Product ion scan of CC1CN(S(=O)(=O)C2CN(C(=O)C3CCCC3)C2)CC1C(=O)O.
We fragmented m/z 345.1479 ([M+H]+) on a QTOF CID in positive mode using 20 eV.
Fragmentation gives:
**dominant (above 30% of base peak)** 345.1486 [C15H25N2O5S+] / 249.0906 [C9H17N2O4S+]
**intermediate (5-30%)** 185.1288 / 168.1025 / 156.1023 / 142.0867 / 97.0655 [C6H9O+] / 69.0700 [C5H9+]
